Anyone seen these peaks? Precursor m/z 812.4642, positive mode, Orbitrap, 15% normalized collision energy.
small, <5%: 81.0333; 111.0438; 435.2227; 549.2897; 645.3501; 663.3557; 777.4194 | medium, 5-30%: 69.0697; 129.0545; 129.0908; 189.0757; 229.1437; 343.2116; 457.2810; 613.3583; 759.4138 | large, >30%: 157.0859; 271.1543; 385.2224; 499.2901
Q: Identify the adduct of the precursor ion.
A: [M+NH4]+
Q: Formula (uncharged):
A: C38H66O17
Q: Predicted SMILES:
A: CCC(C)C(OC(C)=O)C(=O)OC(C(=O)OC(C(=O)OC(C(=O)OC(C(=O)OCC(O)C(O)C(O)C(O)CO)C(C)CC)C(C)CC)C(C)CC)C(C)CC
